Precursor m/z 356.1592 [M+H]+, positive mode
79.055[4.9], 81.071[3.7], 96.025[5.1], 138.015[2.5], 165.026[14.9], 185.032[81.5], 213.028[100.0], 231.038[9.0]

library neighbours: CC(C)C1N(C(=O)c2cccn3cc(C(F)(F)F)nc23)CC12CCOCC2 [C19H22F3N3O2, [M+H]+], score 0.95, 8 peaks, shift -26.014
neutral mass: 355.1508
candidate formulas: C8H22F4N7O2P (+3.0 ppm), C11H22F5N3O4 (-3.2 ppm), C17H20F3N3O2 (+3.3 ppm), C19H21N3O4 (-3.6 ppm), C14H24ClF6N (+5.0 ppm); 56 CHNOPSFCl formulas within 10 ppm
formula: C17H20F3N3O2
fragments: 213.028 C9H4F3N2O+, 185.032 C8H4F3N2+, 165.026 C8H3F2N2+
smiles: CCOC1(C)CCN(C(=O)c2cccn3cc(C(F)(F)F)nc23)CC1
instrument: Bruker timsTOF Pro 2
collision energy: 60 eV
ccs: 176.0
